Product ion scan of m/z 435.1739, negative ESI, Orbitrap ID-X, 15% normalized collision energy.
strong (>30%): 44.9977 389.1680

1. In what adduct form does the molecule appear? [M+HCOO]-
2. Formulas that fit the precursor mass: C21H24F2N2O3 (+0.5 ppm), C16H30N4O3S2 (-0.6 ppm), C16H28ClFN6S (-3.0 ppm), C13H31FN4O4S2 (-3.5 ppm), C17H33Cl2FO4 (+4.4 ppm); 49 CHNOPSFCl formulas within 5 ppm
3. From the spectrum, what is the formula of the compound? C21H24F2N2O3
4. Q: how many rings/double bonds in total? 10
5. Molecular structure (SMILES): c1(C(C)NC(=O)N2CCC(c3ccc(O)cc3)CC2)cccc(OC(F)F)c1
